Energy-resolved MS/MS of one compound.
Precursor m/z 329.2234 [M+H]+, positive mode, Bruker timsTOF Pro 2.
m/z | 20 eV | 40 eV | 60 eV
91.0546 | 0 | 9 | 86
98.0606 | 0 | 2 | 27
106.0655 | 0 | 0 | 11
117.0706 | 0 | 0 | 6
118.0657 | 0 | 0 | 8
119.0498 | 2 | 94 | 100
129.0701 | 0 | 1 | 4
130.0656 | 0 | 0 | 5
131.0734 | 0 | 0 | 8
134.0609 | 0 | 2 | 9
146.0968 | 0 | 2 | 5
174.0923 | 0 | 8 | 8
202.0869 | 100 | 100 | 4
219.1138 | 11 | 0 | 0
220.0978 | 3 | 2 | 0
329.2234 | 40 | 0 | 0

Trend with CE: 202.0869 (C12H12NO2+) dominant early, 119.0498 (C8H7O+) dominant late.
FRAGMENTS: 219.1138 C12H15N2O2+; 202.0869 C12H12NO2+; 119.0498 C8H7O+; 106.0655 C7H8N+; 98.0606 C5H8NO+; 91.0546 C7H7+
FORMULA: C20H28N2O2
SMILES: CCCC1(CNC(=O)c2cccc(CN3CCCC3=O)c2)CCC1
